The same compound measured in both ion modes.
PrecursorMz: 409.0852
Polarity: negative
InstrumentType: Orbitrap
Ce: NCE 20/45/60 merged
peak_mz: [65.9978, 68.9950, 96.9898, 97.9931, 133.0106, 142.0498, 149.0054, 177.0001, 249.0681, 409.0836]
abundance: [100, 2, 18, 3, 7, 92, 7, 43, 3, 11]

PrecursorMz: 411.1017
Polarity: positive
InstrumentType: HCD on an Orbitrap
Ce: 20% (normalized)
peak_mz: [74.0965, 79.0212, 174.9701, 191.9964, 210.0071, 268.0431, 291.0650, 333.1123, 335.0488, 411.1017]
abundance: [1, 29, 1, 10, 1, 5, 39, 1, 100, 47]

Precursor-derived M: 410.0925 from 409.0852 as [M-H]-, 410.0944 from 411.1017 as [M+H]+.
formula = C21H18N2O5S
fragments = from the [M-H]- precursor, 177.0001 C9H5O2S-, 149.0054 C8H5OS-, 142.0498 C6H8NO3-, 133.0106 C8H5S-, 65.9978 C3NO-
name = 2-methoxyethyl 2-amino-5-oxo-4-(3-pyridinyl)-4H,5H-thiochromeno[4,3-b]pyran-3-carboxylate
smiles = COCCOC(=O)C1=C(N)Oc2c(c(=O)sc3ccccc23)C1c1cccnc1
